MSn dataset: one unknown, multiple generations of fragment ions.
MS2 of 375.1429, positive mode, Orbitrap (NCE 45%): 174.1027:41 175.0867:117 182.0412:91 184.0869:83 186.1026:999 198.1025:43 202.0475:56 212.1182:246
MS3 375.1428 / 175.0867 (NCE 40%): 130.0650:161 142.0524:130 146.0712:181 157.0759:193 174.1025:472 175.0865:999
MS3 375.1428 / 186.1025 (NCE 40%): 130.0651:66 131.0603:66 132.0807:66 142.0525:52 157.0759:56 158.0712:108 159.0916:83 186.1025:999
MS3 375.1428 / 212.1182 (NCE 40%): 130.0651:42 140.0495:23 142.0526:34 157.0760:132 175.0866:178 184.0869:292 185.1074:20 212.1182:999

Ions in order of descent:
C19H18F3N4O+, minus C8H6F3NO gives C11H12N3+
C19H18F3N4O+, minus C6H4F3NO gives C13H14N3+
Which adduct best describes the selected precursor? [M+H]+
Which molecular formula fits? C19H17F3N4O
Candidate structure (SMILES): N1(c2nc3c(cc2C#N)CCCC3)CC(Oc2ccnc(C(F)(F)F)c2)C1
